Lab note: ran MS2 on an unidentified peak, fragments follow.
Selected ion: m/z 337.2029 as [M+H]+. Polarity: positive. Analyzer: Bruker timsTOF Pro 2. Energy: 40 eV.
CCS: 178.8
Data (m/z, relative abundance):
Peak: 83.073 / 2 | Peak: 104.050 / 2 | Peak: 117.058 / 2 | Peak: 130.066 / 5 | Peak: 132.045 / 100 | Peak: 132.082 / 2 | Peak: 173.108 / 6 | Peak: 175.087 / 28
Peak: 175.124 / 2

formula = C20H24N4O
smiles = CN(Cc1nc2ccccc2o1)CC1CCN(C)C1c1cccnc1
